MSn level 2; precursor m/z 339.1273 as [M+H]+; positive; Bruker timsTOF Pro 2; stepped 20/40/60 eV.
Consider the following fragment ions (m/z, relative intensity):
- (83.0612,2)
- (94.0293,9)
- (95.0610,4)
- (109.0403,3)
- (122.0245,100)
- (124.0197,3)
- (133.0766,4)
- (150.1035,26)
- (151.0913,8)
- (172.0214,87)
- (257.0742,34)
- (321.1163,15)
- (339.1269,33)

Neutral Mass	338.1190
Neutral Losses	H2O (water) to 321.1163
Formula	C15H16F2N4O3
Rdbe	9
Smiles	Cn1cc(C2OCCC2NC(=O)c2ccc(OC(F)F)nc2)cn1
